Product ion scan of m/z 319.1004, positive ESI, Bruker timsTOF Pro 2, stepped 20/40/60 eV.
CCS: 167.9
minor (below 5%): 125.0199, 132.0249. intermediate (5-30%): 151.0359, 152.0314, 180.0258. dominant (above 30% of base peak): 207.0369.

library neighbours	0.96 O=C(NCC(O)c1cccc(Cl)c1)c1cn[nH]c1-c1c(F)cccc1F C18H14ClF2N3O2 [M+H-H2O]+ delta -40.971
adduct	[M+H]+
neutral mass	318.0928
candidate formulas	C15H12F2N4O2 (+0.9 ppm), C8H9F3N10O (+5.8 ppm), C10H18F3N2O4P (-7.9 ppm), C17H15FO5 (+8.7 ppm), C11H8F2N10 (+9.4 ppm); 69 CHNOPSFCl formulas within 10 ppm
formula	C15H12F2N4O2
groups	amide; benzene ring; pyrazole; aryl fluoride
smiles	Cc1cc(CNC(=O)c2c[nH]nc2-c2c(F)cccc2F)no1
